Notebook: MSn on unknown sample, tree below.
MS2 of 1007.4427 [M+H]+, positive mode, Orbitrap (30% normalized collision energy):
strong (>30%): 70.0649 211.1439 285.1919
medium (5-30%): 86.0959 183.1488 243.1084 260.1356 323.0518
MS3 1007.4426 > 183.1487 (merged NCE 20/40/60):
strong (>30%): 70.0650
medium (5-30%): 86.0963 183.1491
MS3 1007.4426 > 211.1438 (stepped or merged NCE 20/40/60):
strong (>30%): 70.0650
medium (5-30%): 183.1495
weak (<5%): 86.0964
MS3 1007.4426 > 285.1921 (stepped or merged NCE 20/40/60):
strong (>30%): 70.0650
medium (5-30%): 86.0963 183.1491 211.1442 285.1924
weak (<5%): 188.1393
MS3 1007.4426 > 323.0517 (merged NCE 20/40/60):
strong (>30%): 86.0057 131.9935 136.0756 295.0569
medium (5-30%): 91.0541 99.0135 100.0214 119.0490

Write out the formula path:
C43H67N12O12S2+ -(C30H42N8O9S2)-> C13H25N4O3+
Formula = C43H66N12O12S2
Smiles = CCC(C)C1NC(=O)C(Cc2ccc(O)cc2)NC(=O)C(N)CSSCC(C(=O)N2CCCC2C(=O)NC(CC(C)C)C(=O)NCC(N)=O)NC(=O)C(CC(N)=O)NC(=O)C(CCC(N)=O)NC1=O
Name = oxystin
Reported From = Oxystelma esculentum
